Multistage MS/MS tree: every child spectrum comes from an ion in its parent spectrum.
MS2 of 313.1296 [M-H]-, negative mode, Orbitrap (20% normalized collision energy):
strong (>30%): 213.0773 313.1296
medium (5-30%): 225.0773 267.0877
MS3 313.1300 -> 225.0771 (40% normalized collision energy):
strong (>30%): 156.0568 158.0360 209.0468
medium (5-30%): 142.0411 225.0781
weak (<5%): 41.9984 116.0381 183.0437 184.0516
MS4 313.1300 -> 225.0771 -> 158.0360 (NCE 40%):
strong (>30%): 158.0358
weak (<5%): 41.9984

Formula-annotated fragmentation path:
C16H17N4O3- -(C4H8O2)-> C12H9N4O-
1. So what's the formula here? C16H18N4O3
2. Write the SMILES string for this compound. C(C)OC(=O)CCc1c(C)[nH]n(-c2nc3ccccc3[nH]2)c1=O
